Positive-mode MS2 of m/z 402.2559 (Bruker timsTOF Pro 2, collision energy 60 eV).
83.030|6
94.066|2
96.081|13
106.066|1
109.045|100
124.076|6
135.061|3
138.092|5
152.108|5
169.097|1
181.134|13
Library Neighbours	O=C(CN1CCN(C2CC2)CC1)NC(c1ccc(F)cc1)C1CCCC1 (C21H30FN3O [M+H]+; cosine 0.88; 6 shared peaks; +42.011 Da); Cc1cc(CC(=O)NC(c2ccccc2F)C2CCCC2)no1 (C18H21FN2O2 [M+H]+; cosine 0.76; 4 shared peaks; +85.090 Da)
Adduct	[M+H]+
Candidate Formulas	C15H34ClF2N7O (+1.2 ppm), C23H32FN3O2 (+1.9 ppm), C18H33ClFN7 (+4.0 ppm), C16H29F2N9O (+5.8 ppm); 48 CHNOPSFCl formulas within 10 ppm
Formula	C23H32FN3O2
Fragments	181.134 C10H17N2O+, 152.108 C9H14NO+, 135.061 C9H8F+, 109.045 C7H6F+, 96.081 C6H10N+
Smiles	O=C(CN1CCC(C(=O)NC2CC2)CC1)NC(c1ccc(F)cc1)C1CCCC1
Name	1-({[cyclopentyl(4-fluorophenyl)methyl]carbamoyl}methyl)-N-cyclopropylpiperidine-4-carboxamide
